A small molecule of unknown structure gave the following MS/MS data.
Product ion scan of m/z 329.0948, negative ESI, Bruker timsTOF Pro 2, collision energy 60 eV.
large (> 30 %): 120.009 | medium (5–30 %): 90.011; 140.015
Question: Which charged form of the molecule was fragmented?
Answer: [M-H]-
Question: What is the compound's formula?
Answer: C17H15FN2O4
Question: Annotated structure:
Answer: O=C(NCCc1ccc2c(c1)CCO2)c1ccc([N+](=O)[O-])cc1F
